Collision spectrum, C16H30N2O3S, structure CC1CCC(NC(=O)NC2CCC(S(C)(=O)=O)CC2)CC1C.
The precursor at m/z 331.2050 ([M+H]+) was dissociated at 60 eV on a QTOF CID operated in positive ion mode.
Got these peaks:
strong, 30-100%: [79.0543, 81.0005, 81.0699]
medium, 5-30%: [69.0701, 77.0388]
weak, 0-5%: [62.9898, 98.0966]
Ion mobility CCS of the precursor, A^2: 183.7
